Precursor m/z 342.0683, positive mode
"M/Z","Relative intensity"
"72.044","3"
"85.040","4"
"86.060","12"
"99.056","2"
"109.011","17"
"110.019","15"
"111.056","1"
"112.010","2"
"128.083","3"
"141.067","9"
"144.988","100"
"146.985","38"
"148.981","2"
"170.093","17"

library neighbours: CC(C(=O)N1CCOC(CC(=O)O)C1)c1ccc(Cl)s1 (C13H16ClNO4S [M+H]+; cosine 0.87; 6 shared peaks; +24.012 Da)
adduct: [M+H]+
candidate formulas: C15H11F4N3S (+0.1 ppm), C14H16ClN3O3S (+2.7 ppm), C20H11N3OS (-3.7 ppm), C15H9ClFN7 (+5.3 ppm); 106 CHNOPSFCl formulas within 10 ppm
formula: C14H16ClN3O3S
precursor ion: C14H17ClN3O3S+
fragments: 170.093 C7H12N3O2+, 144.988 C6H6ClS+, 109.011 C6H5S+
smiles: Cc1nnc(C2CN(C(=O)C(C)c3ccc(Cl)s3)CCO2)o1
instrument: Bruker timsTOF Pro 2
collision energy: 40 eV
ccs: 166.9
